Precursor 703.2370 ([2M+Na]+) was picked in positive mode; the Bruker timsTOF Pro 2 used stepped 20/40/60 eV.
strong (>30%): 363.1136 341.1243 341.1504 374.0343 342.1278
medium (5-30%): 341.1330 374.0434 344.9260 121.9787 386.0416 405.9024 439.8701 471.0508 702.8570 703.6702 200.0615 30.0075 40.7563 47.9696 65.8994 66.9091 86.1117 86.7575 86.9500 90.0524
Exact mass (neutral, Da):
340.1235
Assigned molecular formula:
C16H18F2N2O4
Structure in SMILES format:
CCOC(=O)c1cc(F)c(F)cc1NC(=O)C1CCN(C(C)=O)C1
